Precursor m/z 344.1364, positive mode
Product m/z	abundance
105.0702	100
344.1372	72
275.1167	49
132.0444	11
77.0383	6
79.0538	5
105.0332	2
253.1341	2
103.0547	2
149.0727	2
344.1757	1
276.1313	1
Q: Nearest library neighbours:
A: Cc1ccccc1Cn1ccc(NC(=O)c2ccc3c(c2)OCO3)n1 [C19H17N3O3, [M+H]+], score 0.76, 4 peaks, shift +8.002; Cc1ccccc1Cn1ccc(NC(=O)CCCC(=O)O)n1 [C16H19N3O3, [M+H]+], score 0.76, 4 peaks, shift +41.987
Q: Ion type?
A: [M+Na]+
Q: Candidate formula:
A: C19H19N3O2
Q: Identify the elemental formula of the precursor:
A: C19H19N3NaO2+
Q: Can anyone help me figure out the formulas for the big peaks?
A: 275.1167 C16H16N2NaO+; 132.0444 C8H6NO+; 105.0702 C8H9+
Q: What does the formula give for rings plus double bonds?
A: 12
Q: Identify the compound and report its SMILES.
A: Cc1ccc(CNC(=O)c2ccccc2NCc2ccon2)cc1
Q: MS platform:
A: Bruker timsTOF Pro 2
Q: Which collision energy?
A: 20/40/60 eV combined
Q: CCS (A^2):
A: 174.9
